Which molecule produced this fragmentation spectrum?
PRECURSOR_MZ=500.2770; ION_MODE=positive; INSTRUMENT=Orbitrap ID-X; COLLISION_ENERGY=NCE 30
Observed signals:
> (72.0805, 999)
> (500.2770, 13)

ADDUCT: [M+H]+
FORMULA: C28H33N7O2
SMILES: C=CC(=O)Nc1cc(Nc2nccc(-c3cn(C)c4ccccc34)n2)c(OC)cc1N(C)CCN(C)C
NAME: osimertinib
